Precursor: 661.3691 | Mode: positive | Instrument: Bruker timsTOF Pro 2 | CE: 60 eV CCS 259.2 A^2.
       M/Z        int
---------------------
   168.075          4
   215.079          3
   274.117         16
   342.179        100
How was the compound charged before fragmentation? [2M+Na]+. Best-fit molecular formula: C17H25N3O3. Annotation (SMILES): CN(CC(N)=O)CC(=O)NCc1ccccc1OC1CCCC1. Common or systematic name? 2-[(carbamoylmethyl)(methyl)amino]-N-{[2-(cyclopentyloxy)phenyl]methyl}acetamide.
